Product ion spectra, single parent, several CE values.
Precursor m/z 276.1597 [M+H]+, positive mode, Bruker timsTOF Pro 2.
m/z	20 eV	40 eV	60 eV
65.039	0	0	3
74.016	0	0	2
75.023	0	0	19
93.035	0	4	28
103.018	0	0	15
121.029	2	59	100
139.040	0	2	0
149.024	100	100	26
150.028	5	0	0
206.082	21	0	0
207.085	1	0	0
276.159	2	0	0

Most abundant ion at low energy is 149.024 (C8H5O3+); at high energy it is 121.029 (C7H5O2+).
So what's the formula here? C16H21NO3. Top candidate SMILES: c1c(C(=O)O)cccc1C(=O)N(C1CC1)C(C)C(C)C.
